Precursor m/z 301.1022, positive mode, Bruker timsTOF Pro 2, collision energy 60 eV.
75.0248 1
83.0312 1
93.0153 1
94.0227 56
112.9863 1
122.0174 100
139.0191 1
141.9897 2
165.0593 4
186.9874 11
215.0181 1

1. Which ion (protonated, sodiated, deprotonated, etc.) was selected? [M+H]+
2. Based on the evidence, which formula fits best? C13H17FN2O3S
3. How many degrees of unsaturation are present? 6
4. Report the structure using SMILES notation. C(C)S(=O)(=O)c1ccc(F)c(C(=O)N2CCNCC2)c1
